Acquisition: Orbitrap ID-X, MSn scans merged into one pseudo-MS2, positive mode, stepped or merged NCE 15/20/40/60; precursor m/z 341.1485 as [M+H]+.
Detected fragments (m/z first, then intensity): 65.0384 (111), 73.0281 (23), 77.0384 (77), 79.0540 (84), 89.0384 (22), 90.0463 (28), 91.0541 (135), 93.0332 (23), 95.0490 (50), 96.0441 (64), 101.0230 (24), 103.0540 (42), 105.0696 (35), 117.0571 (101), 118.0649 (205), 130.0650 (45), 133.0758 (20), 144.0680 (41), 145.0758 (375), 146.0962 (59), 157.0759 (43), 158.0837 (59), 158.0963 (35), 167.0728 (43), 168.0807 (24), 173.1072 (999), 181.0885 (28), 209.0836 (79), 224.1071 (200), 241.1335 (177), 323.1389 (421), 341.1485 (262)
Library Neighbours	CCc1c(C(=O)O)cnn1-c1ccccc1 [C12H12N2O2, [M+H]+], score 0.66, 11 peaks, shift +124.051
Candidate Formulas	C20H21FN2S (+0.8 ppm), C19H20N2O4 (-3.2 ppm), C10H22FN6O4P (-3.5 ppm), C8H21F4N6O2P (+3.7 ppm); 30 CHNOPSFCl formulas within 5 ppm
Formula	C19H20N2O4
Groups	carboxylic acid; amide; benzene ring; furan
Smiles	c1cc(CC)ccc1C1CC(c2ccco2)=NN1C(=O)CCC(=O)O
